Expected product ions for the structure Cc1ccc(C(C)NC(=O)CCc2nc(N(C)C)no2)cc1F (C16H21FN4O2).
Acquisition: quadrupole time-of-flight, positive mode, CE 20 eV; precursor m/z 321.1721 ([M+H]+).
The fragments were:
100.040:7 117.070:2 137.077:100 168.077:21 185.104:29
